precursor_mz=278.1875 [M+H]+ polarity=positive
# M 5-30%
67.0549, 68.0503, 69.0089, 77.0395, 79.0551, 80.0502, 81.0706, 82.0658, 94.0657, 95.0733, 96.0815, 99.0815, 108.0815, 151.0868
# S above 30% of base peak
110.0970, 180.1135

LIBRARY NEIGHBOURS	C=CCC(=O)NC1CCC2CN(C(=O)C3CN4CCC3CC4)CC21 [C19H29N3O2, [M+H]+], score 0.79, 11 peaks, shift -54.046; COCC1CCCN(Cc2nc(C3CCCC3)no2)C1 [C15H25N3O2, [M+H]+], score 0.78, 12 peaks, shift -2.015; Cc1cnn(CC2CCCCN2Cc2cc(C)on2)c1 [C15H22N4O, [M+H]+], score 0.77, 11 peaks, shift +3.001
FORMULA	C15H23N3O2
FRAGMENTS	180.1135 C9H14N3O+; 110.0970 C7H12N+; 108.0815 C7H10N+; 82.0658 C5H8N+; 81.0706 C6H9+
SMILES	COC1(c2noc(C34CCCN(CC3)C4)n2)CCCC1
INSTRUMENT	Bruker timsTOF Pro 2
COLLISION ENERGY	60 eV
